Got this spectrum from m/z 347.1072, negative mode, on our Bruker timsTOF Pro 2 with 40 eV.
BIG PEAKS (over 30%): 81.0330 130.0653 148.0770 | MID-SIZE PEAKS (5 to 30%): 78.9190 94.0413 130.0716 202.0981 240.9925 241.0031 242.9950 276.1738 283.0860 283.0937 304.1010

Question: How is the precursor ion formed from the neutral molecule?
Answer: [M+HCOO]-
Question: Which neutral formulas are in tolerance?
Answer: C16H18N2O2S (+0.3 ppm), C8H17ClF2N6O2 (+6.7 ppm), C10H20F2N2O4S (-7.2 ppm), C13H19ClF4O (+9.7 ppm); 50 CHNOPSFCl formulas within 10 ppm
Question: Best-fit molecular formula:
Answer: C16H18N2O2S
Question: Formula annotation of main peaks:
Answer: 148.0770 C9H10NO-; 130.0653 C9H8N-
Question: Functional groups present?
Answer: alcohol; urea; benzene ring; thiophene
Question: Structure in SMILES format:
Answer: CC(NC(=O)NC1c2ccccc2CC1O)c1cccs1
